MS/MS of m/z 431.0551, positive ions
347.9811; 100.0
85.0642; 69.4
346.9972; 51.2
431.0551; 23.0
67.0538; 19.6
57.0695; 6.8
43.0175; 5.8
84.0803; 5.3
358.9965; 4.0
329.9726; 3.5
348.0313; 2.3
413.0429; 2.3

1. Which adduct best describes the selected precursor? [M+H]+
2. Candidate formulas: C17H14ClF3N4O2S (0.0 ppm), C11H13ClF6N4O5 (-0.1 ppm), C22H17Cl2FN2S (+1.1 ppm); 170 CHNOPSFCl formulas within 5 ppm
3. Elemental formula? C17H14ClF3N4O2S
4. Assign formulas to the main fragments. 346.9972 C12H7ClF3N4OS+, 85.0642 C5H9O+, 67.0538 C5H7+
5. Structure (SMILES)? C(=O)(NCC1CCCO1)c1nn2c(C(F)(F)F)cc(-c3cccs3)nc2c1Cl
6. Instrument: Orbitrap ID-X
7. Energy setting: 30% (normalized)
